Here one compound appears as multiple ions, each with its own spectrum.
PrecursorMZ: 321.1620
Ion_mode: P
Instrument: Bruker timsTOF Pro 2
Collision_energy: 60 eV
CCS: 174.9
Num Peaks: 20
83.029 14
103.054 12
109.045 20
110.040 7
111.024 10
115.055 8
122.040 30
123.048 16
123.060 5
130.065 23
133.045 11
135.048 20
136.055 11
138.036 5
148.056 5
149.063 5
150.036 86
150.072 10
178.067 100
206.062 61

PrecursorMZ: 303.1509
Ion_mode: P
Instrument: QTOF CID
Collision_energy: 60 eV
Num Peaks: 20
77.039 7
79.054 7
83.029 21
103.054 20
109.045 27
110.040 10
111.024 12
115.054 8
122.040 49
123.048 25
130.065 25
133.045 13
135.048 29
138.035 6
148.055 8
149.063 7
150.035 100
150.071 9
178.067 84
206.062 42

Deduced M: 320.1547 from 321.1620 as [M+H]+; 320.1542 from 303.1509 as [M+H-H2O]+.
Formula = C17H21FN2O3
Fragments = from the [M+H]+ precursor, 206.062 C11H9FNO2+, 178.067 C10H9FNO+, 150.036 C8H5FNO+, 130.065 C9H8N+, 122.040 C7H5FN+
Smiles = CC1(O)CCN(C(=O)c2cc(N3CCCC3=O)ccc2F)CC1
